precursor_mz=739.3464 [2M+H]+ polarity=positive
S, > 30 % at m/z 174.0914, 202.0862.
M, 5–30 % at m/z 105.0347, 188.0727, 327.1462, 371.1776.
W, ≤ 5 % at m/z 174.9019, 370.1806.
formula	C20H23N3O4
smiles	O=C(C1CCCN1C(=O)c1ccccc1)N1CCC(c2cc(O)no2)CC1
instrument	Bruker timsTOF Pro 2
collision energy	40 eV
ccs	258.3
